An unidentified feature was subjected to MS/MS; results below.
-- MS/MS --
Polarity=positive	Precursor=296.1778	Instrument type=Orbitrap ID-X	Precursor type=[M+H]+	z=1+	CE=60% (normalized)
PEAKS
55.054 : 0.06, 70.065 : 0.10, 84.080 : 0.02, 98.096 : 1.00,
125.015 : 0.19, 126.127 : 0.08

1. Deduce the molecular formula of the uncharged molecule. C17H26ClNO
2. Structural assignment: Clc1ccc(CCCOCCCN2CCCCC2)cc1
3. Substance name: Pitolisant
